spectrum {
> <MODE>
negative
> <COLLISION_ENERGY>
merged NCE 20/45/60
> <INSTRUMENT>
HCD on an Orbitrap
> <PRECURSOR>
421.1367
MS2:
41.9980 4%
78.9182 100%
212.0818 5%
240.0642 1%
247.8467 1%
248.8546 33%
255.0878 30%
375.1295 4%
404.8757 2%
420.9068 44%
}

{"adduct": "[M+HCOO]-", "neutral_mass": "376.1383", "precursor_ion": "C18H21N4O8-", "fragments": "375.1295 C17H19N4O6-; 41.9980 CNO-", "neutral_losses": "CH2O2 (formic acid from the adduct) to 375.1295", "diagnostic_ions": "41.9980 = cyanate", "formula": "C17H20N4O6", "rdbe": "10", "class": "Alloxazines and isoalloxazines", "np_class": "Alkaloids > Pseudoalkaloids > pteridine alkaloids", "groups": "alcohol; benzene ring; pyrimidine", "smiles": "Cc1cc2nc3c(=O)[nH]c(=O)nc-3n(CC(O)C(O)C(O)CO)c2cc1C", "name": "riboflavin", "reported_from": "Eremothecium gossypii, Homo sapiens and 5 more"}
